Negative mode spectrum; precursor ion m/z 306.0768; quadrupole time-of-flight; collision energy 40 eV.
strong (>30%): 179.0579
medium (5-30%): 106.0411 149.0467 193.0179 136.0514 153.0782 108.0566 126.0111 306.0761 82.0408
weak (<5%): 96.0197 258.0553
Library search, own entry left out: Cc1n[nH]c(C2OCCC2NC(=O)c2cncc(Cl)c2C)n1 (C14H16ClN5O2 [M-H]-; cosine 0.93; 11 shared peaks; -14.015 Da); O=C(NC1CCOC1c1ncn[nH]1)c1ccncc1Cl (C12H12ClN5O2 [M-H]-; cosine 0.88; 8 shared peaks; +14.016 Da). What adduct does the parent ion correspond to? [M-H]-. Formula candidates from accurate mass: C13H14ClN5O2 (+1.5 ppm), C11H10F5N5 (-5.1 ppm), C7H14F4N5O2P (+6.4 ppm); 56 CHNOPSFCl formulas within 10 ppm. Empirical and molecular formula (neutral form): C13H14ClN5O2. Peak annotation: 179.0579 C7H7N4O2-; 149.0467 C6H5N4O-; 106.0411 C5H4N3-. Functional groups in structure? amide; pyridine; aryl chloride. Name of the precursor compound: 5-chloro-4-methyl-N-[(2R,3S)-2-(1H-1,2,4-triazol-5-yl)oxolan-3-yl]pyridine-3-carboxamide. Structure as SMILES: Cc1c(Cl)cncc1C(=O)NC1CCOC1c1ncn[nH]1.
